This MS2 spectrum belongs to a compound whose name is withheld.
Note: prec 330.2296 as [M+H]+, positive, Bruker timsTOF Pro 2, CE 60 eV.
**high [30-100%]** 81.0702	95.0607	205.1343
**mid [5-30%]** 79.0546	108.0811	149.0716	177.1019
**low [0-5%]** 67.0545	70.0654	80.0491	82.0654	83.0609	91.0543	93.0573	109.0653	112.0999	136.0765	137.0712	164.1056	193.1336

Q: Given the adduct [M+H]+, what is the neutral mass? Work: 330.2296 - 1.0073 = 329.2223 Da.
Candidate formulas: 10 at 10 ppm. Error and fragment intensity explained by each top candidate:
C15H28FN5O2 -1.2 ppm, 98%
C18H27N5O +2.3 ppm, 100%
C16H32N3O2P -2.7 ppm, 62%
Fragment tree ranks C18H27N5O first (+2.3 ppm, RDBE 8).
Observed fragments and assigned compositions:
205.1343 C12H17N2O+, loss of C6H11N3
177.1019 C10H13N2O+, loss of C8H15N3
149.0716 C8H9N2O+, loss of C10H19N3
112.0999 C6H12N2+, loss of C12H16N3O
108.0811 C7H10N+, loss of C11H18N4O
95.0607 C5H7N2+, loss of C13H21N3O
81.0702 C6H9+, loss of C12H19N5O
79.0546 C6H7+, loss of C12H21N5O
Output: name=1-{4-[(1-methyl-1H-imidazol-2-yl)methyl]-1,4-diazepane-1-carbonyl}cyclohexane-1-carbonitrile; formula=C18H27N5O; smiles=Cn1ccnc1CN1CCCN(C(=O)C2(C#N)CCCCC2)CC1
